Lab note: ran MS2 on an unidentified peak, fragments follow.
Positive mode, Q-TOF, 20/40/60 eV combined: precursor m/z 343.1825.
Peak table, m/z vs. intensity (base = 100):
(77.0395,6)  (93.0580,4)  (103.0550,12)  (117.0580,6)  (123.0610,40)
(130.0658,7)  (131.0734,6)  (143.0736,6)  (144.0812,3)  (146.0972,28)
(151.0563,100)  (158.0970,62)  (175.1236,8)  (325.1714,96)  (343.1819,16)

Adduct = [M+H]+
Neutral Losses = H2O (water) to 325.1714
Formula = C20H23FN2O2
Rdbe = 10
Groups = amide, alcohol, benzene ring, pyridine, piperidine, aryl fluoride
Smiles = Cc1cc(C(=O)N2CCC(O)(Cc3ccccn3)CC2)cc(C)c1F
